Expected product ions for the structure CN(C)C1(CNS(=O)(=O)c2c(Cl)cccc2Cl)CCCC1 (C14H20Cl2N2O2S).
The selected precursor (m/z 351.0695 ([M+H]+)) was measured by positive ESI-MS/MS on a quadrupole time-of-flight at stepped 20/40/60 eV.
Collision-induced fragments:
ms2 = [(351.0705, 100, "C14H21Cl2N2O2S+"), (208.9234, 40, "C6H3Cl2O2S+"), (144.9617, 34), (306.0126, 33, "C12H14Cl2NO2S+"), (237.9501, 30, "C7H6Cl2NO2S+"), (160.9564, 18), (172.9675, 10), (108.9848, 9), (132.9614, 7), (81.0709, 7, "C6H9+"), (192.9285, 5, "C6H3Cl2OS+"), (96.0816, 5, "C6H10N+"), (79.0554, 4, "C6H7+"), (210.9388, 3, "C6H5Cl2O2S+")]
